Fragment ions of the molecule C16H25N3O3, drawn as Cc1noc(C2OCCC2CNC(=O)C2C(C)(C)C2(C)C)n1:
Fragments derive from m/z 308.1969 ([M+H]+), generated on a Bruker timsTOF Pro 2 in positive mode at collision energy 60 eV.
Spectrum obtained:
strong (>30%): 97.1020 125.0968
medium (5-30%): 83.0863 95.0500 110.0738
weak (<5%): 69.0715 83.0495 91.0553 109.0657
Collision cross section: 175.2
